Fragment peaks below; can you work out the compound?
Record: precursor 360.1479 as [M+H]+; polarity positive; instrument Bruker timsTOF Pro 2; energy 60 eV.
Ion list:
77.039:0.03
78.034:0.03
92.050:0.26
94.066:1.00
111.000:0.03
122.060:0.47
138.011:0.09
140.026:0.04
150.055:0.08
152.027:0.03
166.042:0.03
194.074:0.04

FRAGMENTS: 194.074 C11H13ClN+, 152.027 C8H7ClN+, 150.055 C8H8NO2+, 140.026 C7H7ClN+, 138.011 C7H5ClN+, 122.060 C7H8NO+, 94.066 C6H8N+, 92.050 C6H6N+
FORMULA: C19H22ClN3O2
GROUPS: amide, aniline nitrogen, benzene ring, pyridine, piperidine, aryl chloride
SMILES: Cc1ccn(CC(=O)NC2CCCN(c3ccccc3Cl)C2)c(=O)c1
